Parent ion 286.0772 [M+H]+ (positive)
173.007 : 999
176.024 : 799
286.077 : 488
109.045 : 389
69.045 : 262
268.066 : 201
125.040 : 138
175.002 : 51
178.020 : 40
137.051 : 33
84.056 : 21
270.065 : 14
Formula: C10H12FN5O2S
Neutral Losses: H2O (water) to 268.066
Smiles: n1nn(C)nc1CNS(=O)(=O)c1c(C)cccc1F
Name: 2-fluoro-6-methyl-N-[(2-methyl-2H-1,2,3,4-tetrazol-5-yl)methyl]benzene-1-sulfonamide
Instrument: Bruker timsTOF Pro 2
Collision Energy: 20 eV
Ccs: 156.9
